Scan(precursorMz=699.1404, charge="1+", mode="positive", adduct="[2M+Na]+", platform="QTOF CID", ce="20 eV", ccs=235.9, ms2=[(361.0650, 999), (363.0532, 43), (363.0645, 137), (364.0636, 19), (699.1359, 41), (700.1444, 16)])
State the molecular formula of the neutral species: C15H18N2O3S2
